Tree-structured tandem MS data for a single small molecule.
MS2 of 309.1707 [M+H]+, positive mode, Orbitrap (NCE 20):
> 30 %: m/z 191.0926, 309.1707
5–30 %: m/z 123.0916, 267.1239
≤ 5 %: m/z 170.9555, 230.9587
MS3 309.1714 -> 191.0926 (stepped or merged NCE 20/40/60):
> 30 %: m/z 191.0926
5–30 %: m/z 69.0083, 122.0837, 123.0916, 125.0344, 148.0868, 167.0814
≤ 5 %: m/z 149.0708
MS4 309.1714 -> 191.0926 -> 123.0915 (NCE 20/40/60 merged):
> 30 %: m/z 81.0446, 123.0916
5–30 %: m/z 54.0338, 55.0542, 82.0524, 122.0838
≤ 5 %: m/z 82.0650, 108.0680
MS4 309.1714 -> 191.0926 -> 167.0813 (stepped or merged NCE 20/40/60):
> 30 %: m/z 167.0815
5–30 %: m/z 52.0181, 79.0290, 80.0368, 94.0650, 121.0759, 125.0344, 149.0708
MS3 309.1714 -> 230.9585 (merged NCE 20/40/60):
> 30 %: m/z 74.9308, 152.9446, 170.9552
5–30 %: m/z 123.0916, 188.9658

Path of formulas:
C18H21N4O+ -(C9H10)-> C9H11N4O+ -(C2N2O)-> C7H11N2+
formula	C18H20N4O
smiles	CC(Cc1noc(-c2cnc3n2CCCC3)n1)c1ccccc1
